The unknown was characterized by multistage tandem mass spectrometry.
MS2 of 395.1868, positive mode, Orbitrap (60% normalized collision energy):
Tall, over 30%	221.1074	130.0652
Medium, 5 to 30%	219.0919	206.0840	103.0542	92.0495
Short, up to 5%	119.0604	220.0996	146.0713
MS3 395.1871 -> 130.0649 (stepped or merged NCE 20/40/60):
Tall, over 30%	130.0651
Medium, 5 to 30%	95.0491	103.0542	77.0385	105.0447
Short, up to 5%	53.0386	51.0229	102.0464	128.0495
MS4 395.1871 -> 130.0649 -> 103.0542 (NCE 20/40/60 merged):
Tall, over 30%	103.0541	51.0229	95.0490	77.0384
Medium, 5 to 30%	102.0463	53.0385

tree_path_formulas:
C25H23N4O+ -(C16H15N3O)-> C9H8N+ -(CHN)-> C8H7+
adduct	[M+H]+
formula	C25H22N4O
smiles	C(Cc1ccccc1)(NC(=O)Cn1ccc2ccccc21)c1nc2ccccc2[nH]1
